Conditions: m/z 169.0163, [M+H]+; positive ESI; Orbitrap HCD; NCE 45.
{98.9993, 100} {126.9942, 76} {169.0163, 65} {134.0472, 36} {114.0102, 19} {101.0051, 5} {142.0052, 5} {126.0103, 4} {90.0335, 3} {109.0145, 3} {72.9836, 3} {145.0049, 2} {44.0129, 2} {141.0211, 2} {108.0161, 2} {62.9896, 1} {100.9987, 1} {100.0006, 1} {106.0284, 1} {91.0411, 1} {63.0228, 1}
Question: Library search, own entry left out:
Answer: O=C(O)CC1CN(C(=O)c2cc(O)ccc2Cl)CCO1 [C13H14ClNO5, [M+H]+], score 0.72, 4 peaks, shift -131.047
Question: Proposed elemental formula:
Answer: C7H5ClN2O
Question: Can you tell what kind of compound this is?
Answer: Organoheterocyclic compounds > Benzoxazoles
Question: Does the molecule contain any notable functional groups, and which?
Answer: benzene ring; aryl chloride
Question: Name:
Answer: Zoxazolamine
Question: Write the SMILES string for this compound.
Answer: c12cc(Cl)ccc1oc(N)n2
